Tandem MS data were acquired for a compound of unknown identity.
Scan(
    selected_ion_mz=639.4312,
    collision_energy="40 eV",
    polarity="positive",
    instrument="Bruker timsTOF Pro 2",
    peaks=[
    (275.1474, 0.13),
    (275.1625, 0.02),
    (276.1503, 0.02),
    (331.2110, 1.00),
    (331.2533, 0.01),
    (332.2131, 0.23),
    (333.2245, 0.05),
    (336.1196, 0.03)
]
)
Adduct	[2M+Na]+
Formula	C16H28N4O2
Groups	amide
Smiles	CC(C)C1OCCCC1C(=O)NCc1ncnn1C(C)(C)C
